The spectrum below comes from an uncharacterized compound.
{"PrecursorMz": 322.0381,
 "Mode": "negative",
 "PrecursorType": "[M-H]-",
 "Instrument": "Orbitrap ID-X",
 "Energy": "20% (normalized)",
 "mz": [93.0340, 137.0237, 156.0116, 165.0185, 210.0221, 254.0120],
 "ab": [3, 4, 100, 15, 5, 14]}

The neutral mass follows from [M-H]- as 322.0381 + 1.0073 = 323.0454 Da.
Elemental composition C14H13NO6S (-3.0 ppm, RDBE 9), picked from 39 formulas within 5 ppm.
Assigned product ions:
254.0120 C10H8NO5S-, loss of C4H4O
210.0221 C9H8NO3S-, loss of C5H4O3
165.0185 C8H5O4-, loss of C6H7NO2S
156.0116 C6H6NO2S-, loss of C8H6O4
137.0237 C7H5O3-, loss of C7H7NO3S
Substructure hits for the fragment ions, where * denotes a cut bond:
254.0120 *C(C(=O)O)C(*)C(=O)Nc1ccsc1C(=O)OC
165.0185 *C(=O)C1C2C=CC(O2)C1C(=O)O
156.0116 *Nc1ccsc1C(=O)OC
137.0237 *C1C2C=CC(O2)C1C(=O)O
Conclusion: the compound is s1ccc(NC(=O)C2C3C=CC(O3)C2C(=O)O)c1C(=O)OC, formula C14H13NO6S.
